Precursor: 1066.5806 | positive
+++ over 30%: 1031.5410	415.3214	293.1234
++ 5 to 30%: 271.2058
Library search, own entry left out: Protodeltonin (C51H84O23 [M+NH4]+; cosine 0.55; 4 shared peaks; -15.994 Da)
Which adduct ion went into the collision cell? [M+NH4]+
Q: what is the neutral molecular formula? C51H84O22
Annotated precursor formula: C51H88NO22+
Which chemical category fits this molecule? Lipids and lipid-like molecules > Steroids and steroid derivatives > Steroidal glycosides
What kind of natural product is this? Terpenoids > Steroids
Annotated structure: O1C(C)C(O)C(O)C(O)C1OC1C(OC2CCC3(C)C(=CCC4C3CCC3(C)C4CC4OC(O)(CCC(C)COC5OC(CO)C(O)C(O)C5O)C(C)C43)C2)OC(CO)C(OC2OC(C)C(O)C(O)C2O)C1O
From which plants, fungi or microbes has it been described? Tribulus terrestris, Trigonella foenum-graecum, Asparagus officinalis, Dioscorea collettii and 20 more
Instrument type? Orbitrap ID-X
Collision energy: 15% (normalized)
